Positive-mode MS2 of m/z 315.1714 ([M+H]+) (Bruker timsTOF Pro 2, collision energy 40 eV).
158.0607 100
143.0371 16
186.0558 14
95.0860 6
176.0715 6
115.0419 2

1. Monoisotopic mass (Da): 314.1630
2. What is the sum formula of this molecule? C18H22N2O3
3. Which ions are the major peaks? 186.0558 C11H8NO2+; 158.0607 C10H8NO+; 143.0371 C9H5NO+; 95.0860 C7H11+
4. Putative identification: N-[(2-hydroxycyclohexyl)methyl]-1-methoxyisoquinoline-3-carboxamide
5. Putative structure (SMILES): COc1nc(C(=O)NCC2CCCCC2O)cc2ccccc12
